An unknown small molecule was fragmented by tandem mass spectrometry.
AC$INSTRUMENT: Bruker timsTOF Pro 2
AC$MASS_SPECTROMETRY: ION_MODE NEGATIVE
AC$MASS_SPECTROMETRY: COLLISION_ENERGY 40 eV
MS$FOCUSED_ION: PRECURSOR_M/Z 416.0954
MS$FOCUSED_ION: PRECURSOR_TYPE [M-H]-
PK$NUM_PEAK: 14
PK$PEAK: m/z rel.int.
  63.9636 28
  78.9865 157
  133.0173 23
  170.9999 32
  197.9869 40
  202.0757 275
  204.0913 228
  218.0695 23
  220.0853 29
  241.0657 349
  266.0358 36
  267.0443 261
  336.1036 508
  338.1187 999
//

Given [M-H]-, one obtains M = 416.0954 + 1.0073 = 417.1027 Da.
208 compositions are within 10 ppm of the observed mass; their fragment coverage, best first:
C10H22ClFN9O2PS -0.1 ppm, 100%
C16H23N3O6S2 -0.4 ppm, 100%
C14H17F2N7O4S -1.0 ppm, 100%
Coverage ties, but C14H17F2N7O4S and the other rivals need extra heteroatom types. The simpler C16H23N3O6S2 is right (-0.4 ppm; RDBE 7).
Annotated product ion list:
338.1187 C15H20N3O4S-, loss of CH2O2S
336.1036 C15H18N3O4S-, loss of CH4O2S
267.0443 C11H11N2O4S-, loss of C5H11NO2S
241.0657 C10H13N2O3S-, loss of C6H9NO3S
197.9869 C7H4NO4S-, loss of C9H18N2O2S
78.9865 CH3O2S-, loss of C15H19N3O4S
Interpreted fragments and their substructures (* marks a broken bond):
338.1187 *N1CCCC1C(=O)Nc1cc(S(=O)(=O)N2CCCC2)ccc1O
336.1036 *N1CCCC1C(=O)Nc1cc(S(=O)(=O)N2CCCC2)ccc1O
267.0443 *C(=O)Nc1cc(S(=O)(=O)N2CCCC2)ccc1O
241.0657 *Nc1cc(S(=O)(=O)N2CCCC2)ccc1O
Formula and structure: C16H23N3O6S2; O=S(=O)(c1ccc(O)c(NC(=O)C2CCCN2S(C)(=O)=O)c1)N1CCCC1
Note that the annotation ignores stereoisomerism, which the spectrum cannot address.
